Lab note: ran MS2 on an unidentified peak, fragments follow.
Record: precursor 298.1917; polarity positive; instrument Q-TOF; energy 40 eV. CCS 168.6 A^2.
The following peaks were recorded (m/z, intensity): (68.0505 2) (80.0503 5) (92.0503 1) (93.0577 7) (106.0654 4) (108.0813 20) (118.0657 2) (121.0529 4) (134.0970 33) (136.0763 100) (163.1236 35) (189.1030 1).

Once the [M+H]+ adduct is accounted for, M = 298.1917 - 1.0073 = 297.1844 Da.
Searched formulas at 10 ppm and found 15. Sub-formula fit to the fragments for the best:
C18H23N3O +1.0 ppm, 99%
C15H24FN3O2 -2.8 ppm, 99%
C16H28NO2P -4.5 ppm, 82%
Tied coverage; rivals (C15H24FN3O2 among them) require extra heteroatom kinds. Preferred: C18H23N3O, +1.0 ppm, RDBE 9.
Annotated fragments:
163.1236 C10H15N2+, loss of C8H9NO
136.0763 C8H10NO+, loss of C10H14N2
134.0970 C9H12N+, loss of C9H12N2O
121.0529 C7H7NO+, loss of C11H17N2
108.0813 C7H10N+, loss of C11H14N2O
106.0654 C7H8N+, loss of C11H16N2O
93.0577 C6H7N+, loss of C12H17N2O
80.0503 C5H6N+, loss of C13H18N2O
Annotated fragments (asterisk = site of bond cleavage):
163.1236 *N1CCCC(c2ccccn2)C1
136.0763 *C(=O)c1cc[nH]c1C(C)C
108.0813 *c1cc[nH]c1C(C)C
106.0654 *c1cc[nH]c1C(C)C
The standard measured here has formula C18H23N3O and structure CC(C)c1[nH]ccc1C(=O)N1CCCC(c2ccccn2)C1.
